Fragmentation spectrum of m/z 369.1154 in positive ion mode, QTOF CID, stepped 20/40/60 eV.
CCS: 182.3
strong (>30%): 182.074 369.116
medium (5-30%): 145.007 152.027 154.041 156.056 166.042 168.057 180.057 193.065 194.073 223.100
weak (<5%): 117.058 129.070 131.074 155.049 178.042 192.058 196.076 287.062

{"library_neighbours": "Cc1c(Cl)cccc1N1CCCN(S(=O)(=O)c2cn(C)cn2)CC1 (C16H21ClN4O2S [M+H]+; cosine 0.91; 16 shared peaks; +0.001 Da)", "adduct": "[M+H]+", "formula": "C16H21ClN4O2S", "precursor_ion": "C16H22ClN4O2S+", "fragments": "194.073 C11H13ClN+; 182.074 C10H13ClN+; 180.057 C10H11ClN+; 168.057 C9H11ClN+; 166.042 C9H9ClN+; 154.041 C8H9ClN+; 152.027 C8H7ClN+; 145.007 C4H5N2O2S+", "groups": "aniline nitrogen; sulfonamide; benzene ring; pyrazole; aryl chloride", "smiles": "Cc1c(Cl)cccc1N1CCCN(S(=O)(=O)c2cnn(C)c2)CC1"}
